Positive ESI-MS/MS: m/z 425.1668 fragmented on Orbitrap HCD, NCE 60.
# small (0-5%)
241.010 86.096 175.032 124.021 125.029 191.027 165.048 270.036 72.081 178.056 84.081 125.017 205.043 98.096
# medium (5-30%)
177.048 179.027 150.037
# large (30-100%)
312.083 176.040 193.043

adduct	[M+H]+
formula	C19H28N4O3S2
smiles	C1CCCCN1C(=O)Cn1cc(S(=O)(=O)N(C)CCC)cc1-c1nc(C)cs1
name	N-METHYL-5-(4-METHYL-1,3-THIAZOL-2-YL)-1-[2-OXO-2-(PIPERIDIN-1-YL)ETHYL]-N-PROPYL-1H-PYRROLE-3-SULFONAMIDE
